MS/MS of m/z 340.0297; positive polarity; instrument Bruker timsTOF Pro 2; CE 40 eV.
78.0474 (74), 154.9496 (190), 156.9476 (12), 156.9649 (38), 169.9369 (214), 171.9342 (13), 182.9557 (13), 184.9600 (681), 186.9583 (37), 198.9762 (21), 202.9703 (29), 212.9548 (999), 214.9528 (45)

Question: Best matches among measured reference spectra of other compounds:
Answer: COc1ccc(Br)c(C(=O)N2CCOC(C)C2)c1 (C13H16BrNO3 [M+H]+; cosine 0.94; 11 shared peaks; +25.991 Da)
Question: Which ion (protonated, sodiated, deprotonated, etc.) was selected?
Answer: [M+H]+
Question: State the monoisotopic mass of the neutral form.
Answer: 339.0219
Question: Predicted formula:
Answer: C13H14BrN3O3
Question: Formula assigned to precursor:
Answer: C13H15BrN3O3+
Question: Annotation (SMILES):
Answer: c1(OC)cc(Br)cc(C(=O)N(C)Cc2noc(C)n2)c1
